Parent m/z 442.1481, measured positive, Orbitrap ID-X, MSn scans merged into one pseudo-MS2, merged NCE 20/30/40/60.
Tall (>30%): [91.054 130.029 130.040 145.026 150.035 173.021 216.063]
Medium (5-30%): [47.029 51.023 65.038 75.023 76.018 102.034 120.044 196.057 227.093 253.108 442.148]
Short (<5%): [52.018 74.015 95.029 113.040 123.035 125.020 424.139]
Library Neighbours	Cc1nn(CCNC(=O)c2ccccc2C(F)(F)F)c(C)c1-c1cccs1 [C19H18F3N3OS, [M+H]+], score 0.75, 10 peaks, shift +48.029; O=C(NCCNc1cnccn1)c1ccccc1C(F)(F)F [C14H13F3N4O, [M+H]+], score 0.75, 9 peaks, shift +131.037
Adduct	[M+H]+
Formula	C22H18F3N5O2
Smiles	O=C(NCCn1ncc2c(=O)n(Cc3ccccc3)cnc21)c1ccccc1C(F)(F)F
